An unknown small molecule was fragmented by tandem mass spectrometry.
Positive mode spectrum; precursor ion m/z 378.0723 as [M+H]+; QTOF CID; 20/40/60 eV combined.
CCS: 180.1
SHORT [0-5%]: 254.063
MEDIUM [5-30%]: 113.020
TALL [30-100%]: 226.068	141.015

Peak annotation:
141.015 C7H3F2O+, 113.020 C6H3F2+
m/z 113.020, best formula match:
C6H3F2+
Proposed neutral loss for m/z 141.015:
C10H11N3O2S
Write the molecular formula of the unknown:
C17H13F2N3O3S
Structural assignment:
O=C(c1cccc(F)c1F)N1CCOCC1c1nc(-c2cccs2)no1
